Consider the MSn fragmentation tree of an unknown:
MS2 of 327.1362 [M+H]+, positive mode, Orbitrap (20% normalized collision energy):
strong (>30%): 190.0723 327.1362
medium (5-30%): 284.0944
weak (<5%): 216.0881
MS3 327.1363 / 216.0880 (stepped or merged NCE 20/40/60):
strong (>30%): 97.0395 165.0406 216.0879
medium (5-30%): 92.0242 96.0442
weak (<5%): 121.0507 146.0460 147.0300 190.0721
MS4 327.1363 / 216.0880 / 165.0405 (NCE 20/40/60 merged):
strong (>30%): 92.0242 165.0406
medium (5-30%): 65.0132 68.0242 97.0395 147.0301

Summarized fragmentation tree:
C16H16FN6O+, minus C6H6FN gives C10H10N5O+
1. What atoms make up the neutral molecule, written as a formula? C16H15FN6O
2. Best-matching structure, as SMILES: c1cnc2nc(C(=O)N3CCN(c4ccc(F)cc4)CC3)nn2c1
